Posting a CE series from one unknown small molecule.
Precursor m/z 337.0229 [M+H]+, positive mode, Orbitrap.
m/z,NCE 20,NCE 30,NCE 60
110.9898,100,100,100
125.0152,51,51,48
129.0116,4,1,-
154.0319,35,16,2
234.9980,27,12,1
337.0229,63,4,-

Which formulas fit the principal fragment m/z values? 154.0319 C7H8NOS+, 125.0152 C7H6Cl+, 110.9898 C5H3OS+. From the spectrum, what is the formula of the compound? C15H13ClN2OS2. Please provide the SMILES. c1cccc(CSC2=NCCN2C(=O)c2cccs2)c1Cl.
